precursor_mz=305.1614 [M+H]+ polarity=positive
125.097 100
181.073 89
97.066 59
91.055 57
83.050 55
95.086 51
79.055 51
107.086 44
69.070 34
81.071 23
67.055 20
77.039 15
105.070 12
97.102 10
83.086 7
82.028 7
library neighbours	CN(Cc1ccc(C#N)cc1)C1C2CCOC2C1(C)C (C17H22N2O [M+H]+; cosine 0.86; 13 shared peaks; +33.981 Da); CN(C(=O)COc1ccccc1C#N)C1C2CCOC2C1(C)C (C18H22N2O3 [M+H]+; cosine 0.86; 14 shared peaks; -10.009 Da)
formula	C15H20N4O3
precursor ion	C15H21N4O3+
fragments	181.073 C7H9N4O2+; 125.097 C8H13O+; 107.086 C8H11+; 97.066 C6H9O+; 95.086 C7H11+; 91.055 C7H7+; 83.050 C5H7O+; 79.055 C6H7+
smiles	Cn1c(NC2C3CCOC3C2(C)C)c(C#N)c(=O)n(C)c1=O
instrument	Bruker timsTOF Pro 2
collision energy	40 eV
ccs	168.1
